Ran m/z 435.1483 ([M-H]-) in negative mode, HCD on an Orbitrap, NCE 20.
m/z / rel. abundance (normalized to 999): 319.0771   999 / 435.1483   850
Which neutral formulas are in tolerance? C16H29N4O6PS (+2.4 ppm), C16H31Cl2FN2O6 (+2.9 ppm), C23H24N4O3S (-3.1 ppm), C23H30ClO4P (-3.3 ppm), C24H30Cl2O3 (-3.7 ppm); 107 CHNOPSFCl formulas within 5 ppm
Which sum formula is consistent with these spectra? C23H24N4O3S
Annotated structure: COCCNC(=O)CSc1nc2c([nH]c3ccccc32)c(=O)n1-c1cccc(C)c1C
